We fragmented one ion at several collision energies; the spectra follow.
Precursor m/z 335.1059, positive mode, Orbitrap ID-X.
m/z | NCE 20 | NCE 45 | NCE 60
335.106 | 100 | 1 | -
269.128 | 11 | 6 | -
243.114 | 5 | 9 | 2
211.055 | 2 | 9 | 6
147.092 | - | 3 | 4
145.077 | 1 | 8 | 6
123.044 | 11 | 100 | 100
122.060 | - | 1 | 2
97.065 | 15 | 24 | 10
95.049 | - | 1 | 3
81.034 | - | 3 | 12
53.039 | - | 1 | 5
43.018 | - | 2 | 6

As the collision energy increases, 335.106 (C16H19N2O4S+) gives way to 123.044 (C7H7O2+) as the dominant ion.
Q: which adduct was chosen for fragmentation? [M+H]+
Label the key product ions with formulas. 269.128 C16H17N2O2+; 123.044 C7H7O2+; 97.065 C6H9O+; 81.034 C5H5O+
What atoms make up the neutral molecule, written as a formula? C16H18N2O4S
Deduced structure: Cc1cc(C(=O)Nc2ccc(N3CCCS3(=O)=O)cc2)c(C)o1
